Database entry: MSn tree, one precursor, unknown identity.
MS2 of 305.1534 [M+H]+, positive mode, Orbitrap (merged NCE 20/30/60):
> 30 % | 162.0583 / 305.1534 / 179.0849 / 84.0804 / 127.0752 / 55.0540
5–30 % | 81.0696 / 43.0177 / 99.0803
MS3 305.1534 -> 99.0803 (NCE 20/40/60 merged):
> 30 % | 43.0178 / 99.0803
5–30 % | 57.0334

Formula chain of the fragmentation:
C13H25N2O4S+ -(C7H14N2O3S)-> C6H11O+
MolecularFormula:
C13H24N2O4S
What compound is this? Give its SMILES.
CC1CC(C(=O)NC2CCCN(S(C)(=O)=O)C2)CCO1
Give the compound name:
N-(1-methanesulfonylpiperidin-3-yl)-2-methyloxane-4-carboxamide
